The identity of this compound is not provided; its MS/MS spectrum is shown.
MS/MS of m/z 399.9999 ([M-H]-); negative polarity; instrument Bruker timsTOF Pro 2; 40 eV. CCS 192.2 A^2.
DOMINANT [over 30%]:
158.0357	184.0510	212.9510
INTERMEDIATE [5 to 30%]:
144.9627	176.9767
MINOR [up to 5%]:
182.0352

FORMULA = C17H9Cl2N5O3
SMILES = O=C(Nc1ccc(-n2ncnn2)cc1)c1cc(=O)c2cc(Cl)cc(Cl)c2o1
